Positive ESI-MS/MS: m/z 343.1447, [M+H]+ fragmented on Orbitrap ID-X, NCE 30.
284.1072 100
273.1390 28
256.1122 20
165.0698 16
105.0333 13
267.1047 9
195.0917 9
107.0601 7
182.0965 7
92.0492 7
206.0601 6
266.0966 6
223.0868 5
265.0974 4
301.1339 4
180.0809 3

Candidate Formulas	C17H21F3N2S (-1.0 ppm), C16H24Cl2N4 (-1.1 ppm), C11H20F6N2O3 (-1.1 ppm), C22H18N2O2 (+1.7 ppm); 36 CHNOPSFCl formulas within 5 ppm
Formula	C22H18N2O2
Fragments	284.1072 C20H14NO+, 273.1390 C19H17N2+, 267.1047 C20H13N+, 256.1122 C19H14N+, 182.0965 C13H12N+, 165.0698 C13H9+, 107.0601 C6H7N2+, 105.0333 C7H5O+
Name	2-methyl-4,6,6-triphenyl-4H-1,3,4-oxadiazin-5(6H)-one
Smiles	CC1=NN(c2ccccc2)C(=O)C(c2ccccc2)(c2ccccc2)O1
